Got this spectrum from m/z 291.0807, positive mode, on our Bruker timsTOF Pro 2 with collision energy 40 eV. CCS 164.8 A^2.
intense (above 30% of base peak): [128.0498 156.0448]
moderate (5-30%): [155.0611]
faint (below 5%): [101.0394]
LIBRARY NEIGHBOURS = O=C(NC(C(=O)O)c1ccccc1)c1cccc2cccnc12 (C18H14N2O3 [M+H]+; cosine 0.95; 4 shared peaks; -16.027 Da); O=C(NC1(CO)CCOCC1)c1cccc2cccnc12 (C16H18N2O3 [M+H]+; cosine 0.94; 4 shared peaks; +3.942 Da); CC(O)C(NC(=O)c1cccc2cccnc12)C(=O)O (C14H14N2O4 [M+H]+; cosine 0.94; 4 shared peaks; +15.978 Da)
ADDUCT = [M+H]+
CANDIDATE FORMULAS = C10H17ClF2O5 (+0.6 ppm), C14H14N2O3S (+3.1 ppm), C11H13ClF2N4O (-4.0 ppm), C6H10F4N6O3 (-5.6 ppm), C16H15ClO3 (+8.5 ppm); 54 CHNOPSFCl formulas within 10 ppm
FORMULA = C14H14N2O3S
FRAGMENTS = 156.0448 C10H6NO+; 155.0611 C10H7N2+; 128.0498 C9H6N+
GROUPS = amide, sulfone, benzene ring, pyridine
SMILES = O=C(NC1CCS(=O)(=O)C1)c1cccc2cccnc12
NAME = N-(1,1-dioxo-1lambda6-thiolan-3-yl)quinoline-8-carboxamide
